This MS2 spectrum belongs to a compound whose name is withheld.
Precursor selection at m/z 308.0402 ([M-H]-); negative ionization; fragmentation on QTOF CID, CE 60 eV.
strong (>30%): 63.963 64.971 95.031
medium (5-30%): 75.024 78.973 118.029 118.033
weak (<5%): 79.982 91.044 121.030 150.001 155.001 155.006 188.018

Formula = C14H12FNO4S
Name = 3-{[(2-fluorophenyl)methyl]sulfamoyl}benzoic acid
Smiles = c1(S(=O)(=O)NCc2ccccc2F)cccc(C(=O)O)c1
